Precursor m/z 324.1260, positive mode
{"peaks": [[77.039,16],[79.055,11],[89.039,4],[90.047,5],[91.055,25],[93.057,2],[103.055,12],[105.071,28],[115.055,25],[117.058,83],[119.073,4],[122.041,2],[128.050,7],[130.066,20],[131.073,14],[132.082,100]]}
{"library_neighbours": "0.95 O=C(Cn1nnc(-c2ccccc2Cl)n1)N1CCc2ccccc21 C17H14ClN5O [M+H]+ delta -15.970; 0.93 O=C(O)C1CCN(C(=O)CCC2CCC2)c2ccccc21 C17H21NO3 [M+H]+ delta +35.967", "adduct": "[M+H]+", "neutral_mass": "323.1182", "candidate_formulas": "C17H14FN5O (+1.5 ppm), C14H20F3NO2S (+6.3 ppm), C13H20ClF2N3O2 (-7.7 ppm), C11H19ClFN5O3 (+8.3 ppm), C9H21ClF3N5S (+9.0 ppm); 46 CHNOPSFCl formulas within 10 ppm", "formula": "C17H14FN5O", "diagnostic_ions": "91.055 = benzyl/tropylium; 77.039 = phenyl", "smiles": "c1(F)cccc(-c2nnn(CC(=O)N3CCc4ccccc43)n2)c1", "instrument": "Bruker timsTOF Pro 2", "collision_energy": "60 eV", "ccs": "180.6"}
